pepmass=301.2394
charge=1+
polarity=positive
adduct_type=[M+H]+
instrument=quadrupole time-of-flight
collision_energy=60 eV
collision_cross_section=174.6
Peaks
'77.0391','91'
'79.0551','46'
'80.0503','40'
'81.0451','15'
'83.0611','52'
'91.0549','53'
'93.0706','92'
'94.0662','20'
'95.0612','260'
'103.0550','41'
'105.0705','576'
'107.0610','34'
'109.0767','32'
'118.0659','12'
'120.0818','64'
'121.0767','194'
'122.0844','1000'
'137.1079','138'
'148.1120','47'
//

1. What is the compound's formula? C18H28N4
2. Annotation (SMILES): CN(C)Cc1ccccc1CNCc1c[nH]nc1C(C)(C)C
3. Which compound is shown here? [(3-tert-butyl-1H-pyrazol-4-yl)methyl]({2-[(dimethylamino)methyl]phenyl}methyl)amine
